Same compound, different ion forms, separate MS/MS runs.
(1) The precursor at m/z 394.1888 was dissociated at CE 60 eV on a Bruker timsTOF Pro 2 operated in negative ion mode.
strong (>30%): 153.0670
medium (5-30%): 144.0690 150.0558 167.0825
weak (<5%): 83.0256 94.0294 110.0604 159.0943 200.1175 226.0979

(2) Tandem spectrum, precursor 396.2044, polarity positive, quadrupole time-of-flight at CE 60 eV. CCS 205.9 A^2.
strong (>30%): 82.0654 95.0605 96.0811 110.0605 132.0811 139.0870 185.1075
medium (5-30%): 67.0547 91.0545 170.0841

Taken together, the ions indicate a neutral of 395.1961 from 394.1888 as [M-H]-; 395.1971 from 396.2044 as [M+H]+.
formula: C21H25N5O3
fragments: from the [M+H]+ precursor, 139.0870 C7H11N2O+, 110.0605 C6H8NO+, 96.0811 C6H10N+, 95.0605 C5H7N2+, 82.0654 C5H8N+
smiles: Cc1ccc(-n2nc(C)c(NC(=O)CN3C(=O)NC4(CCCC4)C3=O)c2C)cc1
